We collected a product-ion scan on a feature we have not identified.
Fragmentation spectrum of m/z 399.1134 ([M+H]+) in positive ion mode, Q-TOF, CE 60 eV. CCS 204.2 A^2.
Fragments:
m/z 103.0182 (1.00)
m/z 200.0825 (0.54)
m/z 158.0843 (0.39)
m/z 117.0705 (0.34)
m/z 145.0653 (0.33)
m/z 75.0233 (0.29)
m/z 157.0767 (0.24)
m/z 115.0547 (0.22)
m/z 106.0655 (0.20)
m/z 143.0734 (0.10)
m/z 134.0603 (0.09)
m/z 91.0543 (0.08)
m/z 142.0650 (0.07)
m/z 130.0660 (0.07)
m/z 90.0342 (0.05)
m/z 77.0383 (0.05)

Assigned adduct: [M+H]+. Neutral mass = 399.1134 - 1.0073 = 398.1061 Da.
198 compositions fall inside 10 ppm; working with C19H18N4O4S (+3.1 ppm; RDBE 13).
Can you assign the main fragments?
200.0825 C11H10N3O+, loss of C8H9NO3S
158.0843 C10H10N2+, loss of C9H9N2O4S
157.0767 C10H9N2+, loss of C9H10N2O4S
134.0603 C8H8NO+, loss of C11H11N3O3S
117.0705 C9H9+, loss of C10H10N4O4S
115.0547 C9H7+, loss of C10H12N4O4S
106.0655 C7H8N+, loss of C12H11N3O4S
103.0182 C7H3O+, loss of C12H16N4O3S
75.0233 C6H3+, loss of C13H16N4O4S
Interpreted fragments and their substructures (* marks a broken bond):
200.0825 *Nc1nnc(-c2ccc3c(c2)CCC3)o1
134.0603 *c1ccc(C(=O)NC)cc1
117.0705 *c1ccc2c(c1)CCC2
115.0547 *c1ccc2c(c1)CCC2
Taken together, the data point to CNC(=O)c1ccc(S(=O)(=O)Nc2nnc(-c3ccc4c(c3)CCC4)o2)cc1 (C19H18N4O4S).
